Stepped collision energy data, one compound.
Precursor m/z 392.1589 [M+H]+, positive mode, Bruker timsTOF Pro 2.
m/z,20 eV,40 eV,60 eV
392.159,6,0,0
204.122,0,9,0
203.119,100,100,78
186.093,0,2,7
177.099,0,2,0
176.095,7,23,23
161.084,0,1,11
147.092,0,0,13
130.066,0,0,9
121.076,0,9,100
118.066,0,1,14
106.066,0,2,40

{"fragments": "147.092 C9H11N2+, 121.076 C7H9N2+, 118.066 C8H8N+", "formula": "C20H20F3N3O2", "name": "2-{[4-(2-oxopyrrolidin-1-yl)phenyl]amino}-N-[2-(trifluoromethyl)phenyl]propanamide", "smiles": "CC(Nc1ccc(N2CCCC2=O)cc1)C(=O)Nc1ccccc1C(F)(F)F"}
